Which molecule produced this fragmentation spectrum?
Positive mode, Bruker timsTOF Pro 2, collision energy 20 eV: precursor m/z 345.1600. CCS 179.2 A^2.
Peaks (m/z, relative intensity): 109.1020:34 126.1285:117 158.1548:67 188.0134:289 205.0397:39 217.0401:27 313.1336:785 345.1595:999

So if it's [M+H]+, the molecule itself is 345.1600 - 1.0073 = 344.1527 Da.
Elemental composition C14H24N4O4S (+2.6 ppm, RDBE 5), picked from 63 formulas within 10 ppm.
Reading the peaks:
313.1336 C13H21N4O3S+, loss of methanol (CH4O)
158.1548 C9H20NO+, loss of C5H5N3O3S
126.1285 C8H16N+, loss of C6H9N3O4S
109.1020 C8H13+, loss of C6H12N4O4S
Substructure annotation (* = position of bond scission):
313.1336 *CC1(CNC(=O)c2cnn(C)c2S(N)(=O)=O)CCCCC1
158.1548 *NCC1(COC)CCCCC1
126.1285 *CC1(CN*)CCCCC1
109.1020 *CC1(C*)CCCCC1
Everything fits COCC1(CNC(=O)c2cnn(C)c2S(N)(=O)=O)CCCCC1, a C14H24N4O4S molecule.
